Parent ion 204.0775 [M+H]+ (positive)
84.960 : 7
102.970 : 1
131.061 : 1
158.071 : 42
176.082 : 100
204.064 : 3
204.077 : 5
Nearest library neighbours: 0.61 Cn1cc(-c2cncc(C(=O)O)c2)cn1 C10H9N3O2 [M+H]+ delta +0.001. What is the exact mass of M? 203.0695. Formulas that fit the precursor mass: C5H12F3N3S (-0.9 ppm), C7H10FN3O3 (-1.9 ppm), C10H9N3O2 (+3.7 ppm), C8H14NO3P (-4.5 ppm). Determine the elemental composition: C10H9N3O2. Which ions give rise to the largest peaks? 176.082 C9H10N3O+, 158.071 C9H8N3+. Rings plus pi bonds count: 8. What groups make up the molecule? carboxylic acid, benzene ring. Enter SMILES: Cn1cnc(-c2ccc(C(=O)O)cc2)n1. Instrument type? Orbitrap ID-X. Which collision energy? NCE 30.
